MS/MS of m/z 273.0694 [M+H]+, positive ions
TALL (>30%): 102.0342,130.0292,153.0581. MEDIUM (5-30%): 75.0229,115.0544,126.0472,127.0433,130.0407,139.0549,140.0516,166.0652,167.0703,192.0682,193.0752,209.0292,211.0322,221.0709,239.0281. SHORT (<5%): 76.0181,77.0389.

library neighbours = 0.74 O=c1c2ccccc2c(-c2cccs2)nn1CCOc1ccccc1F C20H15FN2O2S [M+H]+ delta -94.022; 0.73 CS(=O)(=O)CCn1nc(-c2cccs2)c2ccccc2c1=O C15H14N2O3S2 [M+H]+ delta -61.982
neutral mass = 272.0619
candidate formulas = C14H12N2O2S (+0.6 ppm), C6H17ClN6S2 (-8.6 ppm), C6H8F4N6O2 (-8.7 ppm), C12H11F3N2S (+9.6 ppm); 40 CHNOPSFCl formulas within 10 ppm
formula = C14H12N2O2S
fragments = 239.0281 C13H7N2OS+; 211.0322 C12H7N2S+; 130.0292 C8H4NO+; 77.0389 C6H5+
diagnostic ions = 77.0389 = phenyl
smiles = O=c1c2ccccc2c(-c2cccs2)nn1CCO
instrument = Bruker timsTOF Pro 2
collision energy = 60 eV
ccs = 158.3
